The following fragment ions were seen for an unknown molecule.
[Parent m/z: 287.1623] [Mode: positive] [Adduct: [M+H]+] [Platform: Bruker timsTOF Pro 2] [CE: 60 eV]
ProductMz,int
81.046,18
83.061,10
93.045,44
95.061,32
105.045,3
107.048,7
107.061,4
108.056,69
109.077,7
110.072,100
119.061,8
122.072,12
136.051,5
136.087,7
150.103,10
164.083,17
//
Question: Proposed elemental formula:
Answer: C14H18N6O
Question: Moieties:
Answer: lactam, tertiary amine, pyrazole
Question: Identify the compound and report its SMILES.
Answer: C1(=O)C(N(C)Cc2cnccn2)CCN1c1cnn(C)c1
